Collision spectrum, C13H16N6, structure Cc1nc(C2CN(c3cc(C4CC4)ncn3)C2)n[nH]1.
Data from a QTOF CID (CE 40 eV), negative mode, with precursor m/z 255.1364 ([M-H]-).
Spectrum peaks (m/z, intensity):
# m/z, RelativeIntensity, ion
108.057, 100.0, C5H6N3-
134.072, 9.1, C7H8N3-
96.057, 8.6, C4H6N3-
160.088, 6.5, C9H10N3-
133.076, 5.6, C8H9N2-
CCS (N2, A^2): 171.3
